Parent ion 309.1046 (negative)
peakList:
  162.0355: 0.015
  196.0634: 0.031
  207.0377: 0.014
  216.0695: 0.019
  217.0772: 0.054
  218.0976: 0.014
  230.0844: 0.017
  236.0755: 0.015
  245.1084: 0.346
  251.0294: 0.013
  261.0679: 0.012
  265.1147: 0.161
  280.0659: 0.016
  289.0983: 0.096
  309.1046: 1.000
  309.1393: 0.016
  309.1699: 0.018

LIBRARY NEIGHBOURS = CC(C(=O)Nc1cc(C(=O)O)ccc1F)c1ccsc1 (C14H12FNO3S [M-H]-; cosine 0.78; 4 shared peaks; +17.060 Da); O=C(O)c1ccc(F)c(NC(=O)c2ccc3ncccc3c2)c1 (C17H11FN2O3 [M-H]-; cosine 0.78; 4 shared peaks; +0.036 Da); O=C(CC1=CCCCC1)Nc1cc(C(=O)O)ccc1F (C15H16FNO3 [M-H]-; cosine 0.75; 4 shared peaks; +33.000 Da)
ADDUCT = [M-H]-
FORMULA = C15H16F2N2O3
NEUTRAL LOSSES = FH (hydrogen fluoride) to 289.0983, CO2 (carbon dioxide) to 265.1147
SMILES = c1(F)c(NCCC)c(F)cc2c(=O)c(C(=O)O)cn(CC)c12
INSTRUMENT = Orbitrap ID-X
COLLISION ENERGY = NCE 20
